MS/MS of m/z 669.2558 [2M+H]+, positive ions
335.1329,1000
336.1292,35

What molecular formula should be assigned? C16H16F2N4O2
Instrument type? Bruker timsTOF Pro 2
CE: 40 eV
Collision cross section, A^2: 278.2
